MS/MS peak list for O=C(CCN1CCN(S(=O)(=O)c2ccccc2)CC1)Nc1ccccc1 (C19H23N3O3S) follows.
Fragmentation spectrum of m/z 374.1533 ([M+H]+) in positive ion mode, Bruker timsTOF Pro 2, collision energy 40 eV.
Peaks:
97.0765 <31> = C5H9N2+
239.0854 <100>
241.0824 <7>
CCS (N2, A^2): 195.1
